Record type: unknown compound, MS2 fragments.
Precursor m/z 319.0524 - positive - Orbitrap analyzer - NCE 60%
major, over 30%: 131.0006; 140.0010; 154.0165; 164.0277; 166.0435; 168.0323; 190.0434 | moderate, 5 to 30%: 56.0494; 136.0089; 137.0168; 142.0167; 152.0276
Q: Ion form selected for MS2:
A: [M+H]+
Q: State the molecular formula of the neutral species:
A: C13H11ClN6S
Q: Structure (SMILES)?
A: Clc1cnc(NC2CN(c3ncnc4ccsc34)C2)nc1
Q: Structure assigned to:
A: 5-chloro-N-(1-{thieno[3,2-d]pyrimidin-4-yl}azetidin-3-yl)pyrimidin-2-amine
